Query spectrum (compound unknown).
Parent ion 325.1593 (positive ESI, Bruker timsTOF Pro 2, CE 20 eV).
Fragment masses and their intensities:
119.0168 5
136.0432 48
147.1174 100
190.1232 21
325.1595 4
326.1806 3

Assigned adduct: [M+H]+. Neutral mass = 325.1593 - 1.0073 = 324.1520 Da.
formula_candidates=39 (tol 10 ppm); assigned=C16H24N2O3S; error=+3.9 ppm; rdbe=6
Candidate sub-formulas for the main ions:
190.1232 C12H16NO+, loss of C4H9NO2S
147.1174 C11H15+, loss of C5H10N2O3S
136.0432 C4H10NO2S+, loss of C12H15NO
119.0168 C4H7O2S+, loss of C12H18N2O
Fragments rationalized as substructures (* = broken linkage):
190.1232 *C(=O)NCCc1c(C)cc(C)cc1C
147.1174 *CCc1c(C)cc(C)cc1C
136.0432 *NCC1CS(=O)(=O)C1
119.0168 *CC1CS(=O)(=O)C1
Final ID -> Cc1cc(C)c(CCNC(=O)NCC2CS(=O)(=O)C2)c(C)c1 | C16H24N2O3S
